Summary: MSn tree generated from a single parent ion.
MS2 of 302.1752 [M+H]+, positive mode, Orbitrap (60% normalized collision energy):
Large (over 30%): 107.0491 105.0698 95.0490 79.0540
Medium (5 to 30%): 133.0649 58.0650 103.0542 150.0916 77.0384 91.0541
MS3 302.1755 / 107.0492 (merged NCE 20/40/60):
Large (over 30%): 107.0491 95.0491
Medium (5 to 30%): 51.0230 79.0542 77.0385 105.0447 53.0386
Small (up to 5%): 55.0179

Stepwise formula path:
C18H24NO3+, minus C11H17NO2 gives C7H7O+
Deduce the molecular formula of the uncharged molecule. C18H23NO3
Give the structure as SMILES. CC(COc1ccccc1)NC(C)C(O)c1ccc(O)cc1
Common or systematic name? isoxsuprine
